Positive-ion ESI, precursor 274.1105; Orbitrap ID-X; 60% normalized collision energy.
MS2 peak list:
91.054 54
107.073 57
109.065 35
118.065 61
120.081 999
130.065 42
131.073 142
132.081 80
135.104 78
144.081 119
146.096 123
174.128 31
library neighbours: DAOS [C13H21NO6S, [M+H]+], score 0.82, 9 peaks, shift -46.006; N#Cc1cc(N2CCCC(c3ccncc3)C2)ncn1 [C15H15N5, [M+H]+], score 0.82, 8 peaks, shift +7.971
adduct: [M+H]+
candidate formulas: C10H21F2NOS2 (-0.1 ppm), C12H19NO4S (-0.9 ppm), C7H20ClN5O2S (+2.2 ppm), C13H20FNS2 (+4.0 ppm); 10 CHNOPSFCl formulas within 5 ppm
formula: C12H19NO4S
precursor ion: C12H20NO4S+
fragments: 146.096 C10H12N+, 131.073 C9H9N+, 120.081 C8H10N+
groups: alcohol, aniline nitrogen, sulfonic acid, benzene ring
smiles: CCN(CC(O)CS(=O)(=O)O)c1cccc(C)c1
